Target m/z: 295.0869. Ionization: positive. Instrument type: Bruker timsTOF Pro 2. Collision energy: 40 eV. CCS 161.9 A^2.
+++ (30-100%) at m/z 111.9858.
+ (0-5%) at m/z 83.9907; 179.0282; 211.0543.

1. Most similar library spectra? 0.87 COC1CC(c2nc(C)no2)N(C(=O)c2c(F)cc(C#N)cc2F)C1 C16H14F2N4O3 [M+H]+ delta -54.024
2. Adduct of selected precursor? [M+H]+
3. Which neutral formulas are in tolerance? C7H17F3N4OS2 (+0.1 ppm), C12H14N4O3S (+3.3 ppm), C8H18F3N2O2PS (+6.0 ppm), C9H15F5N2OS (-9.9 ppm); 50 CHNOPSFCl formulas within 10 ppm
4. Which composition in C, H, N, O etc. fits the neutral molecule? C12H14N4O3S
5. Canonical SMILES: C(=O)(c1cscn1)N1CC(OC)CC1c1nc(C)no1
6. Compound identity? 5-[(2R,4S)-4-methoxy-1-(1,3-thiazole-4-carbonyl)pyrrolidin-2-yl]-3-methyl-1,2,4-oxadiazole
